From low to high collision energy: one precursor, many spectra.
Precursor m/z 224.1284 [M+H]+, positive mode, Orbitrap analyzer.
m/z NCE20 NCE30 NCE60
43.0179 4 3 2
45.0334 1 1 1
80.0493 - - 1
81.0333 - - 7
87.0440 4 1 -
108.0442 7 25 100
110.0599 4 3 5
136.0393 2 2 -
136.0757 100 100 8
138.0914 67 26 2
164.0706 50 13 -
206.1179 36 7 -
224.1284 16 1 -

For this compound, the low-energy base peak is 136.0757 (C8H10NO+) and the high-energy base peak is 108.0442 (C6H6NO+).
Give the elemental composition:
C12H17NO3
Output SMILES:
CCOc1ccc(NC(=O)CC(C)O)cc1
Exam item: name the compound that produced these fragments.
Bucetin
